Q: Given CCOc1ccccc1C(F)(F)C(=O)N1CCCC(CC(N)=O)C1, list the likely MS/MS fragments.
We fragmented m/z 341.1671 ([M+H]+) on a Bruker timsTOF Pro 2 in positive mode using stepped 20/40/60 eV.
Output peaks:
intense [above 30% of base peak]: m/z 120.045,293.166 [C16H22FN2O2+],301.155 [C17H21N2O3+],126.092 [C7H12NO+],273.160 [C16H21N2O2+],168.082 [C9H11FNO+],148.076,321.161 [C17H22FN2O3+]
CCS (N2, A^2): 170.9
